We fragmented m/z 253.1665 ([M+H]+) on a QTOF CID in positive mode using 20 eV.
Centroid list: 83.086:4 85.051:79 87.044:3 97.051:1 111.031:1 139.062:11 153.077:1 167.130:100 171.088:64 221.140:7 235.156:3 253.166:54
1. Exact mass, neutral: 252.1586
2. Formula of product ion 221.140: C11H17N4O+
3. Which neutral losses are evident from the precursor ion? CH4O (methanol) to 221.140
4. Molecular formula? C12H20N4O2
5. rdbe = 5
6. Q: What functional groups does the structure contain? amide; methoxy
7. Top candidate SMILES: COCCC(=O)Nc1ncn(C2CCCCC2)n1
8. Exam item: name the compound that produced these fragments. N-(1-cyclohexyl-1H-1,2,4-triazol-3-yl)-3-methoxypropanamide
